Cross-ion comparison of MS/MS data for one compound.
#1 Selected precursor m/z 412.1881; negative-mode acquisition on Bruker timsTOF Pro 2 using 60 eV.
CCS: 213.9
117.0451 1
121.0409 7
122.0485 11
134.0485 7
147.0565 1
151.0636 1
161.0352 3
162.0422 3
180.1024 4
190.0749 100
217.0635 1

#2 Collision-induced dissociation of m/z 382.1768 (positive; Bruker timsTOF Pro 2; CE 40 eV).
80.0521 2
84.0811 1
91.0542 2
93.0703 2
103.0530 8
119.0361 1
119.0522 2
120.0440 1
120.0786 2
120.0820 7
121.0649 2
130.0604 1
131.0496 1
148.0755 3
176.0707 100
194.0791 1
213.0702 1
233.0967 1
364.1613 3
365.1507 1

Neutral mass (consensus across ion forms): 413.1954 from 412.1881 as [M-H]-, 413.1957 from 382.1768 as [M+H-CH3OH]+
Question: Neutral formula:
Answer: C22H27N3O5
Question: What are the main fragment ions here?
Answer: from the [M-H]- precursor, 190.0749 C10H10N2O2-; 180.1024 C10H14NO2-; 161.0352 C8H5N2O2-; 134.0485 C7H6N2O-
Question: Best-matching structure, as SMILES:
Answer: CCCc1c(C(=O)Nc2ccc(OC)c(N3CCCC3=O)c2)[nH]c(C)c1C(=O)OC
